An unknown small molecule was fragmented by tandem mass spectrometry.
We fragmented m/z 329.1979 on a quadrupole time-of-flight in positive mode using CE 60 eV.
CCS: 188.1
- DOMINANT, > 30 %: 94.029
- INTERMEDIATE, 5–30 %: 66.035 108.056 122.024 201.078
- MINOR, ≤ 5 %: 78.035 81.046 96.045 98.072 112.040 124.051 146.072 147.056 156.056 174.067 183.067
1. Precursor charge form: [M+H]+
2. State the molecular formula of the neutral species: C18H24N4O2
3. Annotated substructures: amide; pyridine; pyrazole
4. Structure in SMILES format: Cc1c(NC(=O)c2cccc(OC(C)C)n2)cnn1C1CCCC1
